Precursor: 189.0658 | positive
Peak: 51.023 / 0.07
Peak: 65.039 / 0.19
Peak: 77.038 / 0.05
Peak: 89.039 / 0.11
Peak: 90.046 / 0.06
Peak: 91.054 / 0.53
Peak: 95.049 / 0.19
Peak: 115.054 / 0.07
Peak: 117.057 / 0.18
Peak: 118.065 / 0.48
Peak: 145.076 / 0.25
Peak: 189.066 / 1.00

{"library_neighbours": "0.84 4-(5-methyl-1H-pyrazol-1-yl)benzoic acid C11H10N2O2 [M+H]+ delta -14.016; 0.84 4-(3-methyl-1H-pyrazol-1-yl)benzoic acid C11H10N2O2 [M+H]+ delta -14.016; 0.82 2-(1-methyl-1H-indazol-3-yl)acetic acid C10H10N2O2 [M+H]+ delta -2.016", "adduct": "[M+H]+", "candidate_formulas": "C10H8N2O2 (-0.3 ppm), C7H12ClF3 (+3.0 ppm), C5H9ClN6 (+4.3 ppm)", "formula": "C10H8N2O2", "fragments": "145.076 C9H9N2+, 95.049 C6H7O+, 89.039 C7H5+", "diagnostic_ions": "77.038 = phenyl", "rdbe": "8", "smiles": "n1(-c2ccc(C(=O)O)cc2)cccn1", "name": "4-(1H-Pyrazol-1-yl)benzoic acid", "instrument": "Orbitrap ID-X, MSn scans merged into one pseudo-MS2", "collision_energy": "stepped or merged NCE 20/40/45/60"}
